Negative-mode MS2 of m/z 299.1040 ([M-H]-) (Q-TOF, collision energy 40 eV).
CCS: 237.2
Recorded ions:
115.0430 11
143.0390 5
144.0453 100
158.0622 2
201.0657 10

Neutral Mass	300.1110
Fragments	201.0657 C11H9N2O2-, 144.0453 C9H6NO-, 143.0390 C9H5NO-, 115.0430 C8H5N-
Formula	C16H16N2O4
Rdbe	10
Smiles	COc1nc(C(=O)NCC2(C(=O)O)CC2)cc2ccccc12
